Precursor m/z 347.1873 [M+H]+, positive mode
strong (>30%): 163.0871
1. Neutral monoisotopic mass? 346.1794
2. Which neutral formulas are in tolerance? C14H28F2O7 (-0.8 ppm), C21H22N4O (+1.9 ppm), C15H24F2N4O3 (-4.7 ppm), C14H19FN10 (+6.4 ppm); 45 CHNOPSFCl formulas within 10 ppm
3. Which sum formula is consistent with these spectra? C21H22N4O
4. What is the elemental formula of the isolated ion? C21H23N4O+
5. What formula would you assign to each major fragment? 163.0871 C9H11N2O+
6. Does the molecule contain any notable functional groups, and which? amide, benzene ring, pyridine, pyrazole
7. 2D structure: Cn1nc(C(=O)Nc2ccccc2Cc2cccnc2)c2c1CCCC2
8. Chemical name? 1-methyl-N-{2-[(pyridin-3-yl)methyl]phenyl}-4,5,6,7-tetrahydro-1H-indazole-3-carboxamide
9. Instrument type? Bruker timsTOF Pro 2
10. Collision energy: 40 eV
11. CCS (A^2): 189.5
